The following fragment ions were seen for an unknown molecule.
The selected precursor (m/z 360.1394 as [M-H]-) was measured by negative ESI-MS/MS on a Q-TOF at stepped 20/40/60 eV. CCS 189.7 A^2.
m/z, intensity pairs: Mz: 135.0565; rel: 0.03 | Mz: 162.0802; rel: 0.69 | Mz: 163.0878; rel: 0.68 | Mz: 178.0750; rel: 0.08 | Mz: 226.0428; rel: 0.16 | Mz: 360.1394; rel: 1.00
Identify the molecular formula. C18H23N3O3S. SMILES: CC(C)c1ccc(NS(=O)(=O)c2c[nH]c(C(=O)N3CCCC3)c2)cc1.
